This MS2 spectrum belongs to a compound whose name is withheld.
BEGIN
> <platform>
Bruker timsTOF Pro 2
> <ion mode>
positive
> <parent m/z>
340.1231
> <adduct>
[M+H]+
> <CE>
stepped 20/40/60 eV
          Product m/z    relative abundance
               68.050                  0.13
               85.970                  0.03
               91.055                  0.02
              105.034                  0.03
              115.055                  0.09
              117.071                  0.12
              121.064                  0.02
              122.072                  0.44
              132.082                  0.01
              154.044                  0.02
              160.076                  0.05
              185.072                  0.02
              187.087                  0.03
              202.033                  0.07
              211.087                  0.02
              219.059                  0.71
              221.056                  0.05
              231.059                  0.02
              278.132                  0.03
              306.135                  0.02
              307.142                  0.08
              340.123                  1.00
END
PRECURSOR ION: C17H18N5OS+
FORMULA: C17H17N5OS
SMILES: Cc1c(-c2ccccc2)[nH]c(SCc2nc(C3CC3)n[nH]2)nc1=O
